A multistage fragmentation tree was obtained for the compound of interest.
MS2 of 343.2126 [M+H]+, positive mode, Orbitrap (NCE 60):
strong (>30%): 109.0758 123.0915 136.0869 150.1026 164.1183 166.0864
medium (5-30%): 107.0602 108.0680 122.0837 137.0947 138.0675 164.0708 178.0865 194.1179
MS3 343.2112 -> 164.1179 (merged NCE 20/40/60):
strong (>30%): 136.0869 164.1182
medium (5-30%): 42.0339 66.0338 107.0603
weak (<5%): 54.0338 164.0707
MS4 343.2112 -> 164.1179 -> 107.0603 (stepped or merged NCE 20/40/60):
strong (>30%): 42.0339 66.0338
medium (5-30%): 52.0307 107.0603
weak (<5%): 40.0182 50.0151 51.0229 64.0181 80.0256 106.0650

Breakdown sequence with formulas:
C19H27N4O2+ -(C10H13NO2)-> C9H14N3+ -(C3H7N)-> C6H7N2+
What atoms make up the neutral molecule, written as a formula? C19H26N4O2. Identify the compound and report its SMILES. N1(c2cc(C)nc(C)n2)CCCN(c2cc(OC)cc(OC)c2)CC1.
